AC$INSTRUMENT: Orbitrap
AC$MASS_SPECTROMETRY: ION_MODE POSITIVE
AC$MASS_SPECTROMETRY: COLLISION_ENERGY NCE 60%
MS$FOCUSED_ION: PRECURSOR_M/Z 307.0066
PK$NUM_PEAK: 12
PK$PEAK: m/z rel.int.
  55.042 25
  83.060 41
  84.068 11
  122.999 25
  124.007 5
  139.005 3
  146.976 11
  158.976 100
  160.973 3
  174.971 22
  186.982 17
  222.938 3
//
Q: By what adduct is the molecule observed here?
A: [M+H]+
Q: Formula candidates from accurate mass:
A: C10H6N6O2S2 (-0.1 ppm), C11H12Cl2N2O2S (-1.1 ppm), C12H7ClN4O2S (+4.9 ppm); 39 CHNOPSFCl formulas within 5 ppm
Q: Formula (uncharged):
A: C11H12Cl2N2O2S
Q: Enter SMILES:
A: CC1=NCCN1S(=O)(=O)c1cc(C)c(Cl)cc1Cl
Q: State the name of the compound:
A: 1-[(2,4-dichloro-5-methylphenyl)sulfonyl]-2-methyl-4,5-dihydro-1H-imidazole
